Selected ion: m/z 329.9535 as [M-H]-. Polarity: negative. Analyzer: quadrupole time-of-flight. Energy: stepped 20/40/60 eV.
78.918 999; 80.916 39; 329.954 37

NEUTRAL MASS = 330.9611
FORMULA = C12H11BrClNO3
PRECURSOR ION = C12H10BrClNO3-
FRAGMENTS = 78.918 Br-
DIAGNOSTIC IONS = 78.918 = bromide
RDBE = 7
GROUPS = carboxylic acid, amide, benzene ring, pyrrolidine, aryl chloride, aryl bromide
SMILES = O=C(O)C1CCCN1C(=O)c1cc(Cl)ccc1Br
